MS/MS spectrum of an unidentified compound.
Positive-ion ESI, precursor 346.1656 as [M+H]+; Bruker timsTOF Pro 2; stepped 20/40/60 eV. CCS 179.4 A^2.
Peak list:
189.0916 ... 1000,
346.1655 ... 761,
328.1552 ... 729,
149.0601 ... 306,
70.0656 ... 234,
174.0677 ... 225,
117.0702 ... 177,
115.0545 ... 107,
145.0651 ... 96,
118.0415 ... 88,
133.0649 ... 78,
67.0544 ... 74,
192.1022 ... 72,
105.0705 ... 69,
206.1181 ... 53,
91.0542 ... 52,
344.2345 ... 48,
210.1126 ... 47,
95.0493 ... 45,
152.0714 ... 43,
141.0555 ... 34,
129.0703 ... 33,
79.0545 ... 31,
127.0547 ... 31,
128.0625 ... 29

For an [M+H]+ ion, the uncharged species has mass 346.1656 - 1.0073 = 345.1583 Da.
Formula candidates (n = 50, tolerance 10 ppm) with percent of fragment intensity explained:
C12H23N7O3S 0.0 ppm, 98%
C19H23NO5 +2.0 ppm, 99%
C13H24N5O4P +5.0 ppm, 98%
C12H20FN7O4 +6.5 ppm, 98%
Formula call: C19H23NO5 | +2.0 ppm | RDBE 9
Product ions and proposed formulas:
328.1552 C19H22NO4+, loss of water (H2O)
189.0916 C12H13O2+, loss of C7H11NO3
174.0677 C11H10O2+, loss of C8H14NO3
149.0601 C9H9O2+, loss of C10H15NO3
117.0702 C9H9+, loss of C10H15NO5
115.0545 C9H7+, loss of C10H17NO5
70.0656 C4H8N+, loss of C15H16O5; pyrrolinium (proline/pyrrolidine immonium)
Which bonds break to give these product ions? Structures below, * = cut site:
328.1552 *C(=O)C1CCC(C(=O)N2CCCC2c2cccc3c2OCCO3)C1
189.0916 *CCCC(*)c1cccc2c1OCCO2
174.0677 *CCC(*)c1cccc2c1OCCO2
149.0601 *C(*)c1cccc2c1OCCO2
Compound: O=C(O)C1CCC(C(=O)N2CCCC2c2cccc3c2OCCO3)C1; Formula: C19H23NO5
Stereo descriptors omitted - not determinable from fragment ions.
